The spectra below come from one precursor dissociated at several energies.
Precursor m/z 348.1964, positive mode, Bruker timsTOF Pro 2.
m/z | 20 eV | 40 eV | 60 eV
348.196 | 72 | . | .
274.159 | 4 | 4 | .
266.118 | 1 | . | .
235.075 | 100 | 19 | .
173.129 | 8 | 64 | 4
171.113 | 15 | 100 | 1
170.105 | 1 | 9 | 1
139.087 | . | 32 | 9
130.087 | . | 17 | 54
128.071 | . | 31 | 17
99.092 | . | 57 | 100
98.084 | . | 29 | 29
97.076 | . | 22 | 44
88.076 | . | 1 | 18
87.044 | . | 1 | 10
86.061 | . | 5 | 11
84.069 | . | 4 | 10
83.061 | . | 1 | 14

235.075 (C8H15N2O4S+) is most intense at low collision energy but is overtaken by 99.092 (C5H11N2+) at high collision energy.
{"adduct": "[M+H]+", "fragments": "235.075 C8H15N2O4S+; 173.129 C8H17N2O2+; 171.113 C8H15N2O2+; 139.087 C7H11N2O+; 130.087 C6H12NO2+; 128.071 C6H10NO2+; 99.092 C5H11N2+; 98.084 C5H10N2+", "formula": "C15H29N3O4S", "smiles": "COC(=O)CCN1CCN(S(=O)(=O)N(C)C2CCCCC2)CC1"}
